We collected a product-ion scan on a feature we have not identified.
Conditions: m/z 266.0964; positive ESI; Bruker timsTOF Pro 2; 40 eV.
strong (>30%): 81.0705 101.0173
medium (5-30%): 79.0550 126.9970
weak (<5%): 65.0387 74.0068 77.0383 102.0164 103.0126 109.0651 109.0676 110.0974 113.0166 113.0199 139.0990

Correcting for [M+H]+, the parent compound comes out at 266.0964 - 1.0073 = 265.0891 Da.
Elemental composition C12H15N3O2S (+2.4 ppm, RDBE 7), picked from 23 formulas within 10 ppm.
Taking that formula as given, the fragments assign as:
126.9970 C4H3N2OS+, loss of C8H13NO
113.0166 C4H5N2S+, loss of C8H11NO2
109.0651 C7H9O+, loss of C5H7N3OS
101.0173 C3H5N2S+, loss of C9H11NO2
81.0705 C6H9+, loss of C6H7N3O2S
79.0550 C6H7+, loss of C6H9N3O2S
77.0383 C6H5+, loss of C6H11N3O2S
Suggested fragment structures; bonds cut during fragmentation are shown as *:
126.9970 *C(=O)Nc1nccs1
109.0651 *C(=O)C1CCC2CC21
101.0173 *Nc1nccs1
81.0705 *C1CCC2CC12
It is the C12H15N3O2S compound drawn as C(=O)(CNC(=O)C1CCC2CC21)Nc1nccs1.
